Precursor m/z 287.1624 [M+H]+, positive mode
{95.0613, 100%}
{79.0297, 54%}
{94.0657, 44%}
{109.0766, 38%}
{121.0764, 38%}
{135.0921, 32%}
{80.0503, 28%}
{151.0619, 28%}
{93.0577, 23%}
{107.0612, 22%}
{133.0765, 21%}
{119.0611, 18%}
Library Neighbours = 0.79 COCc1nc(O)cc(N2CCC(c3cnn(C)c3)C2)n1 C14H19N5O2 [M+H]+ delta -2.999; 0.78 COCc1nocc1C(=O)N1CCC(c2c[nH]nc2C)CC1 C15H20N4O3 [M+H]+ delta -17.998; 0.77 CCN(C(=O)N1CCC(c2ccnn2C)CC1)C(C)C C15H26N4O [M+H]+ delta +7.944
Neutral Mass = 286.1542
Candidate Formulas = C14H18N6O (+3.2 ppm), C16H24F2S (-5.4 ppm), C10H24ClFN4O2 (-7.2 ppm), C13H22N2O5 (+7.9 ppm), C13H25F3OS (-9.4 ppm); 19 CHNOPSFCl formulas within 10 ppm
Formula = C14H18N6O
Rdbe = 9
Smiles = Cn1ccc(C2CCN(c3ccc(C(N)=O)nn3)CC2)n1
Instrument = Bruker timsTOF Pro 2
Collision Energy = 60 eV
Ccs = 170.2
